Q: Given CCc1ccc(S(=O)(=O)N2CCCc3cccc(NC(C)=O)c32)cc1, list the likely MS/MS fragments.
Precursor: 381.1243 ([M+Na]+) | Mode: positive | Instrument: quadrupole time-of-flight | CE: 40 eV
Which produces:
196.062:100[C10H9N2NaO+] 197.067:66[C10H10N2NaO+] 147.093:60[C9H11N2+] 195.089:39[C11H12N2Na+] 212.092:16[C11H13N2NaO+] 211.084:9[C11H12N2NaO+] 194.082:8 169.073:4[C9H10N2Na+]
Collision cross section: 187.1
